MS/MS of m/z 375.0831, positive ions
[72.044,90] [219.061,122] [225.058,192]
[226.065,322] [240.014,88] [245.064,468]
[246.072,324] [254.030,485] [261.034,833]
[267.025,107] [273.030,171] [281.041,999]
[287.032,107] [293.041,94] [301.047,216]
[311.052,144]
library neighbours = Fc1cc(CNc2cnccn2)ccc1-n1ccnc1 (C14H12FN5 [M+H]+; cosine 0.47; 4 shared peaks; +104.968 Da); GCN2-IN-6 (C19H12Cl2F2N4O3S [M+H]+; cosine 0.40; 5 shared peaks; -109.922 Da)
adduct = [M+H]+
formula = C15H14ClF3N4O2
smiles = Cc1[nH]c2c(N3CCOC(CO)C3)c(C#N)c(C(F)(F)F)nc2c1Cl
instrument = Orbitrap ID-X
collision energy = 60% (normalized)
